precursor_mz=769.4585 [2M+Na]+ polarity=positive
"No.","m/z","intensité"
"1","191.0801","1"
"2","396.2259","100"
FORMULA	C21H31N3O3
FRAGMENTS	396.2259 C21H31N3NaO3+
SMILES	Cc1cccc(C)c1OC1CCN(C(=O)NC(C)CN2CCCC2=O)CC1
NAME	4-(2,6-dimethylphenoxy)-N-[1-(2-oxopyrrolidin-1-yl)propan-2-yl]piperidine-1-carboxamide
INSTRUMENT	Bruker timsTOF Pro 2
COLLISION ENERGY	40 eV
CCS	285.6
